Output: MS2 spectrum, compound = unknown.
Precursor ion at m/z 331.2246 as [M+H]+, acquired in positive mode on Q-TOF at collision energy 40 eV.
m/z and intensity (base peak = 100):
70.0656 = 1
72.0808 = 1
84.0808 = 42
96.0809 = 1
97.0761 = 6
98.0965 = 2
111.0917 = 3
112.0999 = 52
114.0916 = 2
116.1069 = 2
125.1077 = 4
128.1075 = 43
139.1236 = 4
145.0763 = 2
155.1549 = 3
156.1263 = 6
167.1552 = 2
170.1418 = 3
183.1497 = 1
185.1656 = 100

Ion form [M+H]+; neutral M computed as 331.2246 - 1.0073 = 330.2173.
Formula: C17H26N6O, +1.6 ppm, RDBE 8 (one of 17 candidates at 10 ppm).
Explaining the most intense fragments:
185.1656 C10H21N2O+, loss of C7H6N4
128.1075 C7H14NO+, loss of C10H13N5
112.0999 C6H12N2+, loss of C11H15N4O
97.0761 C5H9N2+, loss of C12H18N4O
84.0808 C5H10N+, loss of C12H17N5O
Which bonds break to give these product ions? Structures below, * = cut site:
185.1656 *C(C)N1CCN(C(CC)CO)CC1
112.0999 *C(C)N1CCN(*)CC1
Everything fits CCC(CO)N1CCN(C(C)c2nnnn2-c2ccccc2)CC1, a C17H26N6O molecule.
